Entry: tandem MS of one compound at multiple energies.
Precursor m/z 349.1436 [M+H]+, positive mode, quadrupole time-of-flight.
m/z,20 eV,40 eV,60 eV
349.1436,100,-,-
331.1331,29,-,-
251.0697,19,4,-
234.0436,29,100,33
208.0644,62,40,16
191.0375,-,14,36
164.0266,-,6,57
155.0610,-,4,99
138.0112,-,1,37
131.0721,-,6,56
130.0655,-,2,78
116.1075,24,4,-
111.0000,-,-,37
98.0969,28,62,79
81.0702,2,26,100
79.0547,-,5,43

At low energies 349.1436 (C17H22ClN4O2+) dominates the spectrum; 81.0702 (C6H9+) does so at high energies.
formula	C17H21ClN4O2
smiles	Cc1cn(-c2ccc(Cl)cc2)nc1NC(=O)NC1CCCCC1O
name	3-[1-(4-chlorophenyl)-4-methyl-1H-pyrazol-3-yl]-1-(2-hydroxycyclohexyl)urea
